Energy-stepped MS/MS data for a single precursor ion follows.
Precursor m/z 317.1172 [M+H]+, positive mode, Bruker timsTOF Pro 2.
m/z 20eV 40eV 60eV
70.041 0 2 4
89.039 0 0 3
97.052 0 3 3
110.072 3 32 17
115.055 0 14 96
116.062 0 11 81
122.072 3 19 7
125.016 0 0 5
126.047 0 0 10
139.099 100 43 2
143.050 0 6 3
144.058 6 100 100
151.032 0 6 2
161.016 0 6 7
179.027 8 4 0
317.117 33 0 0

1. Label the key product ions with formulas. 139.099 C6H11N4+; 126.047 C10H6+; 122.072 C6H8N3+; 116.062 C9H8+; 115.055 C9H7+; 110.072 C5H8N3+
2. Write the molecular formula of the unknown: C16H17ClN4O
3. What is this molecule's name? rac-(1R,2R)-2-(3-chlorophenyl)-N-[(4-cyclopropyl-4H-1,2,4-triazol-3-yl)methyl]cyclopropane-1-carboxamide
4. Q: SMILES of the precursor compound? c1cc(Cl)cc(C2CC2C(=O)NCc2nncn2C2CC2)c1
